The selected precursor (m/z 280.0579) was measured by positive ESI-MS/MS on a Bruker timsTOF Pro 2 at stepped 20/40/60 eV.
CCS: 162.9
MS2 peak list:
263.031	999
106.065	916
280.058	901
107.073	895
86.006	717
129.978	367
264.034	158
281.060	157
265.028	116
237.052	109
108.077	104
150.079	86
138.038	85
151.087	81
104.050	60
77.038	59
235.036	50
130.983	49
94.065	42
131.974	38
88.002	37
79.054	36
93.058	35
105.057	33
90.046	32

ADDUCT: [M+H]+
FORMULA: C12H13N3OS2
SMILES: n1c(C)csc1Sc1ccc(NC(N)=O)c(C)c1
